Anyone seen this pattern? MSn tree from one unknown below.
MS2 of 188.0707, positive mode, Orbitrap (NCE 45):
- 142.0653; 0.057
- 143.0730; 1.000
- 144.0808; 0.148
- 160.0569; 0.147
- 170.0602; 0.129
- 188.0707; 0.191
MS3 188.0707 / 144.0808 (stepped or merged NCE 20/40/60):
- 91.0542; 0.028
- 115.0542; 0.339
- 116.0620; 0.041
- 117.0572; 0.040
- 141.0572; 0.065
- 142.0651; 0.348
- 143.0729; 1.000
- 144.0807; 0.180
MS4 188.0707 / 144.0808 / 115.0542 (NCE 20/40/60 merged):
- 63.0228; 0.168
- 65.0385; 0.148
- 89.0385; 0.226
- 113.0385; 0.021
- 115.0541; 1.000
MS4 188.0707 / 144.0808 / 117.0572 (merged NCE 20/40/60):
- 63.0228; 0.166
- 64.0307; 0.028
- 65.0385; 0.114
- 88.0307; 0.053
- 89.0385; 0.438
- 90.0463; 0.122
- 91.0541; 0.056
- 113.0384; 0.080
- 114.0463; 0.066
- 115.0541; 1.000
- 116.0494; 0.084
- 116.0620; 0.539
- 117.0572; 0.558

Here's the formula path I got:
C11H10NO2+, minus CO2 gives C10H10N+, minus CH3N gives C9H7+
C11H10NO2+, minus CO2 gives C10H10N+, minus C2H3 gives C8H7N+
adduct	[M+H]+
formula	C11H9NO2
smiles	O=C(O)Cc1ccc2cnccc2c1
name	2-(isoquinolin-6-yl)acetic acid
